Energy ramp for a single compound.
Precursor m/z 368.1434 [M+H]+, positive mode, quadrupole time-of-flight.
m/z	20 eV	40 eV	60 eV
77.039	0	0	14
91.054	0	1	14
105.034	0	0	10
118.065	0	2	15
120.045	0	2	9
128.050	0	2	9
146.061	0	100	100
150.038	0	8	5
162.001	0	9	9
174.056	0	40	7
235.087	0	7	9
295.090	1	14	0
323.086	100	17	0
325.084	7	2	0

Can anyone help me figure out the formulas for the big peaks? 323.086 C18H15N2O2S+; 295.090 C17H15N2OS+; 91.054 C7H7+; 77.039 C6H5+. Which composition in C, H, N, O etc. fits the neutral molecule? C20H21N3O2S. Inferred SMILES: Cc1ccc(-n2c(SC(C)C(=O)N(C)C)nc3ccccc3c2=O)cc1.
